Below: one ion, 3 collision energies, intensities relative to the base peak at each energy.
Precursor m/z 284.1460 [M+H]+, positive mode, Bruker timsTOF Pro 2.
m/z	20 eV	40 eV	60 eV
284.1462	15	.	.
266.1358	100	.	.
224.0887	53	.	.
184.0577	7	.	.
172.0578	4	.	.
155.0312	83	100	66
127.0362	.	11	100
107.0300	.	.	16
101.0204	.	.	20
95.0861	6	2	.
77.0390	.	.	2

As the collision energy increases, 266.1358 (C15H18F2NO+) gives way to 127.0362 (C7H5F2+) as the dominant ion.
{"formula": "C15H19F2NO2", "smiles": "Cc1cc(F)c(C(=O)N2CCCC2CC(C)O)cc1F"}
